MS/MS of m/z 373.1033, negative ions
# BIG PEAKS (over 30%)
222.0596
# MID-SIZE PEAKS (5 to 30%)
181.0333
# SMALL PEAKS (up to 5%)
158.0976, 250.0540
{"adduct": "[M-H]-", "formula": "C19H19FN2O3S", "smiles": "O=C1C(NS(=O)(=O)c2ccc3c(c2)CCC3)CCN1c1ccccc1F", "instrument": "Bruker timsTOF Pro 2", "collision_energy": "40 eV", "ccs": "190.8"}
